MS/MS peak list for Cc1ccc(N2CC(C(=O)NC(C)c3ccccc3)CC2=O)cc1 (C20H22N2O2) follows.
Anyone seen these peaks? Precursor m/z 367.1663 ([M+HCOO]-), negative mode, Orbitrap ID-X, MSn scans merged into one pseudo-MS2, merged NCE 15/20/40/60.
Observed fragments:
321.1596 <23> 202.0870 <100> 174.0923 <28> 118.0661 <4> 97.0169 <18> 55.0188 <8> 44.9976 <48> 41.9984 <12>
